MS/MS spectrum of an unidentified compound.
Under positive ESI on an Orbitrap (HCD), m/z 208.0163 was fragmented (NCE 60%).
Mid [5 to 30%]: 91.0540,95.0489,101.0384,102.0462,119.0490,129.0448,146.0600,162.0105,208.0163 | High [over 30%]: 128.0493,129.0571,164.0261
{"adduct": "[M+H]+", "formula": "C10H6ClNO2", "smiles": "O=C(O)c1ccc2ncccc2c1Cl"}
